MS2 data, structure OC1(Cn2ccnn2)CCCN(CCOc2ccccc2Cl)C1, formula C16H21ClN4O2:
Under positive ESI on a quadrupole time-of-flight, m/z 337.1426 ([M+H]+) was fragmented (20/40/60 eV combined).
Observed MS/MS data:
[peak(337.1427, 100) peak(250.0998, 40) peak(268.1106, 24) peak(252.1156, 11) peak(110.0974, 11) peak(95.0737, 11) peak(123.1050, 8) peak(198.0687, 7) peak(122.0977, 6) peak(94.0657, 6) peak(108.0818, 6) peak(82.0660, 5) peak(238.1002, 5) peak(124.1125, 5) peak(140.1078, 5) peak(155.0267, 5) peak(91.0550, 4) peak(184.0533, 3) peak(319.1325, 3) peak(112.0766, 3)]
